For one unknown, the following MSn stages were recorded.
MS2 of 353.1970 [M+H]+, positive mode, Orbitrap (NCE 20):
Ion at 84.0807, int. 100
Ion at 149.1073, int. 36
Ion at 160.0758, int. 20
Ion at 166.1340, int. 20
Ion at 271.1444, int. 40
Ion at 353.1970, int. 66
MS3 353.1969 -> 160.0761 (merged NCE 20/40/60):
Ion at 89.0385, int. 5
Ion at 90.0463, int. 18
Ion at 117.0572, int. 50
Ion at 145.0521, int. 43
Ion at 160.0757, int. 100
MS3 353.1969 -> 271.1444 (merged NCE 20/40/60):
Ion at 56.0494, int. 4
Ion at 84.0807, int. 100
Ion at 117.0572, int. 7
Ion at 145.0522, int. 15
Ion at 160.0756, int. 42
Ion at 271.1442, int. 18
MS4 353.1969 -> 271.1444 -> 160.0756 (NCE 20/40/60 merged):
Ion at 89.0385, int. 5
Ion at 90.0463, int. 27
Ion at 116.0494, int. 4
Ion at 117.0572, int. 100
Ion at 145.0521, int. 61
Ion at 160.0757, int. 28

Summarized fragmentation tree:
C20H25N4O2+ -(C10H15N3O)-> C10H10NO+
C20H25N4O2+ -(C4H6N2)-> C16H19N2O2+ -(C6H9NO)-> C10H10NO+
MolecularFormula: C20H24N4O2. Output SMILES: COc1ccc2[nH]cc(CC(=O)N3CCCCC3c3ccnn3C)c2c1.
